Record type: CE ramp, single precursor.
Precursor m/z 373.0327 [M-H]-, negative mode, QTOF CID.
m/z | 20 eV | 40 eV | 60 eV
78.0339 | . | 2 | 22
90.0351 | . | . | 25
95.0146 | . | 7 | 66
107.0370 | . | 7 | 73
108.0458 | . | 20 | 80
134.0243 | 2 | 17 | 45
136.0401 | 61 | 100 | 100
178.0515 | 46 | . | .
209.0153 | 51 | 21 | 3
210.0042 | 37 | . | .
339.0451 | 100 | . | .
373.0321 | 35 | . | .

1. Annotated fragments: 210.0042 C9H8NOS2-; 178.0515 C9H8NO3-; 136.0401 C7H6NO2-; 134.0243 C7H4NO2-; 108.0458 C6H6NO-; 90.0351 C6H4N-; 78.0339 C5H4N-
2. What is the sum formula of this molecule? C17H14N2O4S2
3. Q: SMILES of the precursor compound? O=C(CSCc1csc(-c2ccco2)n1)Nc1ccc2c(c1)OCO2
4. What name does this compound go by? N-(1,3-dioxaindan-5-yl)-2-({[2-(furan-2-yl)-1,3-thiazol-4-yl]methyl}sulfanyl)acetamide
